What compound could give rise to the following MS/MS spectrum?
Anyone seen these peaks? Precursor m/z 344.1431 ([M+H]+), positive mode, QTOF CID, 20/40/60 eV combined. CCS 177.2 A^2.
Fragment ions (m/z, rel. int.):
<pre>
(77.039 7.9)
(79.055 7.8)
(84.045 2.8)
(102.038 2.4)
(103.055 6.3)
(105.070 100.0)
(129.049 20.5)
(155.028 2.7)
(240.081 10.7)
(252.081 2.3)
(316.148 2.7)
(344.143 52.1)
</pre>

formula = C18H21N3O2S
smiles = CCc1ncsc1NC(=O)C1CCC(=O)N1Cc1ccc(C)cc1
